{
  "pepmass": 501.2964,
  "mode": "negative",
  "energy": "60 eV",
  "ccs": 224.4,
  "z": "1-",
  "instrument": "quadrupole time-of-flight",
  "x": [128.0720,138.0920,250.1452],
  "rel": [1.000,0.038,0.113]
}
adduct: [2M-H]-
neutral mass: 251.1521
formula: C14H21NO3
fragments: 250.1452 C14H20NO3-; 138.0920 C8H12NO-; 128.0720 C6H10NO2-
smiles: O=C(O)C1CCCC1NC(=O)CC1=CCCCC1
name: rac-(1R,2S)-2-[2-(cyclohex-1-en-1-yl)acetamido]cyclopentane-1-carboxylic acid
